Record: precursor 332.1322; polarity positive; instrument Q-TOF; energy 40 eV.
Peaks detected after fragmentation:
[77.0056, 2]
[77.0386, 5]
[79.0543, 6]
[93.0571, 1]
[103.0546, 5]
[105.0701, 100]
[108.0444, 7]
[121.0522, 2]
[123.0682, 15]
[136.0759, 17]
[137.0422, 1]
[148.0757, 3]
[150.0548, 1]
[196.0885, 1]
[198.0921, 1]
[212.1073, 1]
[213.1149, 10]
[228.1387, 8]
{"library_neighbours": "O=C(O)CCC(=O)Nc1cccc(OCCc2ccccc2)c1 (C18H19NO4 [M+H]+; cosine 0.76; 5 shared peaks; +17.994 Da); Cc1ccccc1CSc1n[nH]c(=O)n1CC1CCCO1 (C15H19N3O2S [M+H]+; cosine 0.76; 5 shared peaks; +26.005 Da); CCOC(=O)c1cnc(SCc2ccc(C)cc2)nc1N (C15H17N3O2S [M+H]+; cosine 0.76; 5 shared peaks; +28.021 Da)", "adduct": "[M+H]+", "formula": "C18H21NO3S", "diagnostic_ions": "77.0386 = phenyl", "name": "N-(2-methoxyphenyl)-2-[(3-methylphenyl)methanesulfinyl]propanamide", "smiles": "COc1ccccc1NC(=O)C(C)S(=O)Cc1cccc(C)c1"}
